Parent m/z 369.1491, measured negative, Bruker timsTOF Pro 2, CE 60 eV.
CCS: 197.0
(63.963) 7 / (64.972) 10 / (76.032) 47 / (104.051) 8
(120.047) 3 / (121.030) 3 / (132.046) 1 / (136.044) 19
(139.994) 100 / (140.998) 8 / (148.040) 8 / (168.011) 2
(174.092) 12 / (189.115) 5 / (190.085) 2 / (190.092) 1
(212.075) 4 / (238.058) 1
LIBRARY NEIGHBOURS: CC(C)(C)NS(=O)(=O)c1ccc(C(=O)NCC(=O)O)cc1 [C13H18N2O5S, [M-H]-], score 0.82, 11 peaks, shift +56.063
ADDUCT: [M-H]-
FORMULA: C17H26N2O5S
SMILES: CCN(CC)S(=O)(=O)c1ccc(C(=O)NC(C(=O)O)C(C)(C)C)cc1
